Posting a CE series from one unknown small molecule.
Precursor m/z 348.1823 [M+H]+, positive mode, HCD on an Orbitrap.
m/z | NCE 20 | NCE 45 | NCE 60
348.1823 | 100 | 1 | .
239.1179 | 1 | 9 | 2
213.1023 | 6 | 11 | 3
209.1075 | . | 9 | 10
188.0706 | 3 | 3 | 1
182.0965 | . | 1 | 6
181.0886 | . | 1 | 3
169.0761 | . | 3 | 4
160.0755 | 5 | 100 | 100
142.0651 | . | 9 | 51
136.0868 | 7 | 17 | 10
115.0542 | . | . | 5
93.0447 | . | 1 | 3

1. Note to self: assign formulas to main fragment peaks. 213.1023 C13H13N2O+; 142.0651 C10H8N+; 136.0868 C7H10N3+
2. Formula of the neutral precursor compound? C20H21N5O
3. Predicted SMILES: Cc1ccc2nc(C(=O)N3CCN(c4ccnc(C)n4)CC3)ccc2c1
